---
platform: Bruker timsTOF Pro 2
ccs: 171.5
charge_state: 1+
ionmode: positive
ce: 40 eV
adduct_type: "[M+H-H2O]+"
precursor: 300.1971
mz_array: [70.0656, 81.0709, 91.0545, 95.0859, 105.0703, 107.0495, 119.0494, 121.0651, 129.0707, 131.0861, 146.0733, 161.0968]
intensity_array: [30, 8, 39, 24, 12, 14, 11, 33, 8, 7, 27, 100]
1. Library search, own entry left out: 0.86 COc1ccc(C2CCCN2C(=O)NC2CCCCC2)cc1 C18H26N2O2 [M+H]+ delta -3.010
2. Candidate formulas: C19H27NO3 (+4.1 ppm), C17H29F2NS (+4.8 ppm), C9H25F2N7O3 (+5.3 ppm), C16H29ClFN3 (-9.5 ppm); 13 CHNOPSFCl formulas within 10 ppm
3. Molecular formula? C19H27NO3
4. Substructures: amide, alcohol, methoxy, benzene ring, pyrrolidine
5. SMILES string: COc1ccccc1C1CCCN1C(=O)CC1(O)CCCCC1
6. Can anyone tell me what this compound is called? 2-(1-hydroxycyclohexyl)-1-[2-(2-methoxyphenyl)pyrrolidin-1-yl]ethan-1-one
